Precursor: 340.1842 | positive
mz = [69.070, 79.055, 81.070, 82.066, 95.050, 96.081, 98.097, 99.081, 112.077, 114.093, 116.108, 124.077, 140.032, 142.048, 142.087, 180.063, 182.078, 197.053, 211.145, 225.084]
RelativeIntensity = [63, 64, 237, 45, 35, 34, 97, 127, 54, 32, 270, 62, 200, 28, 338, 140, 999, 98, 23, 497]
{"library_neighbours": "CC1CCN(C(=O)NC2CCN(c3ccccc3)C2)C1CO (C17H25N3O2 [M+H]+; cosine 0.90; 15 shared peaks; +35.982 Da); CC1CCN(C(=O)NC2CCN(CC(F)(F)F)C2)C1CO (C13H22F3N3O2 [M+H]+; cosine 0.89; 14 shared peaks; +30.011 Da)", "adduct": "[M+H]+", "formula": "C17H23F2N3O2", "groups": "alcohol; aniline nitrogen; urea; benzene ring; piperidine; pyrrolidine; aryl fluoride", "smiles": "O=C(NC1CCN(c2c(F)cccc2F)C1)N1CCC(CO)CC1", "instrument": "Bruker timsTOF Pro 2", "collision_energy": "40 eV", "ccs": "179.5"}
